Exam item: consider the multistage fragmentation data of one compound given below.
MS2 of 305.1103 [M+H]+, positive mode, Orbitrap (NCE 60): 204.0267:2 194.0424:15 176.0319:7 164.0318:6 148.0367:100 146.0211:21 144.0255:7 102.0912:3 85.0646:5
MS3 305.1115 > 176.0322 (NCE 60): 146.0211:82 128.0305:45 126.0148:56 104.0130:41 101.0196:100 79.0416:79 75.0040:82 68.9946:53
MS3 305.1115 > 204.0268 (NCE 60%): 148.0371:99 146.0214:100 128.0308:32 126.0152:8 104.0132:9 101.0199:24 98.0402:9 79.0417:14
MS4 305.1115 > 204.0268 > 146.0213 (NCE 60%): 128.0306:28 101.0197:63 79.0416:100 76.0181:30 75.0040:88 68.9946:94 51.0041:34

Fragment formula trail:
C13H16F3N2O3+ -(C6H11NO2)-> C7H5F3NO+
C13H16F3N2O3+ -(C5H11NO)-> C8H5F3NO2+ -(C2H2O2)-> C6H3F3N+
1. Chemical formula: C13H15F3N2O3
2. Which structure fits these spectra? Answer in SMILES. O=C(Cn1cccc(C(F)(F)F)c1=O)NCC1CCCO1
